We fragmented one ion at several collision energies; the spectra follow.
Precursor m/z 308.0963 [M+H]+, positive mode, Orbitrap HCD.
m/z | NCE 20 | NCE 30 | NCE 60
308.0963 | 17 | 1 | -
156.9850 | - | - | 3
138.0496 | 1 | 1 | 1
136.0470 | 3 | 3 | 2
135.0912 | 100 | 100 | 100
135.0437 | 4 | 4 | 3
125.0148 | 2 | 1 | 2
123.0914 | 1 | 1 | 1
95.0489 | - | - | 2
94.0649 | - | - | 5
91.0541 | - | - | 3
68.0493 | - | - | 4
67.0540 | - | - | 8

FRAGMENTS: 135.0912 C8H11N2+
FORMULA: C15H15ClFN3O
SMILES: Cn1nc(CNC(=O)c2c(F)cccc2Cl)cc1C1CC1
